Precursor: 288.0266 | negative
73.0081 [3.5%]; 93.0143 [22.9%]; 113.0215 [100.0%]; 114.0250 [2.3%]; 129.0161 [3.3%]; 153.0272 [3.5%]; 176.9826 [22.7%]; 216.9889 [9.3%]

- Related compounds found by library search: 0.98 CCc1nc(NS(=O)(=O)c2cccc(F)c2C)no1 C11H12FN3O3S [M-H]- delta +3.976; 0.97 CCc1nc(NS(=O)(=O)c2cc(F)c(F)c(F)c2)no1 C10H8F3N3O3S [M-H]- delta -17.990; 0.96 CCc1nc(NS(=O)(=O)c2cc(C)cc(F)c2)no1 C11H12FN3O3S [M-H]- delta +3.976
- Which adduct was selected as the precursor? [M-H]-
- State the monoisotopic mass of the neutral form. 289.0333
- Give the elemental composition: C10H9F2N3O3S
- Any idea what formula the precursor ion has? C10H8F2N3O3S-
- Structure, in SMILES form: CCc1nc(NS(=O)(=O)c2cc(F)cc(F)c2)no1
- Which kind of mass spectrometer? Bruker timsTOF Pro 2
- Collision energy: 40 eV
